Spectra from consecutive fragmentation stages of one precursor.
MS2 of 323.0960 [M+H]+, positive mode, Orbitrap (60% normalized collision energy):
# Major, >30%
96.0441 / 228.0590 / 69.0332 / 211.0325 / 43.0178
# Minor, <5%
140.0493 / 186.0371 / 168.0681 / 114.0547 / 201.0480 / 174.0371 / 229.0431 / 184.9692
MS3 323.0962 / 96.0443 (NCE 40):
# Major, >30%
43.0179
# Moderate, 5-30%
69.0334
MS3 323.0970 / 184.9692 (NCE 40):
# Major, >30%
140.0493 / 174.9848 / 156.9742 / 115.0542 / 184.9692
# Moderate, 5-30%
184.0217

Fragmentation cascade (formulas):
C17H15N4OS+, minus C12H9N3S gives C5H6NO+
formula: C17H14N4OS
smiles: Cc1ocnc1CNc1ncnc2sc(-c3ccccc3)cc12
